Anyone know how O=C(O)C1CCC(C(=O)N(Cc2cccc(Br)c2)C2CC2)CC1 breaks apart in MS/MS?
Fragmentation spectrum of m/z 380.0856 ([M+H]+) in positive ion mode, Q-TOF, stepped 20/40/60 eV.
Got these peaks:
79.055 8 C6H7+
81.070 46 C6H9+
90.047 10 C7H6+
109.065 10 C7H9O+
127.076 10 C7H11O2+
168.965 100 C7H6Br+
226.023 89 C10H13BrN+
380.086 23 C18H23BrNO3+
Collision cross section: 185.6
